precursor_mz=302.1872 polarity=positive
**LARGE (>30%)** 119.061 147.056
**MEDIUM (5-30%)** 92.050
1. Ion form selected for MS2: [M+H]+
2. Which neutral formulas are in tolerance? C9H25ClFN7O (+2.0 ppm), C17H23N3O2 (+3.0 ppm), C16H28ClNO2 (-3.1 ppm), C14H27N3O2S (-8.2 ppm), C14H24F5N (-9.9 ppm); 16 CHNOPSFCl formulas within 10 ppm
3. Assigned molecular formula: C17H23N3O2
4. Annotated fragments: 147.056 C8H7N2O+; 119.061 C7H7N2+; 92.050 C6H6N+
5. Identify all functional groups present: amide; benzene ring; imidazole
6. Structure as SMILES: CC1CCC(N(C)C(=O)Cn2c(=O)[nH]c3ccccc32)CC1
7. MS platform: Bruker timsTOF Pro 2
8. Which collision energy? 60 eV
9. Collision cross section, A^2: 173.8
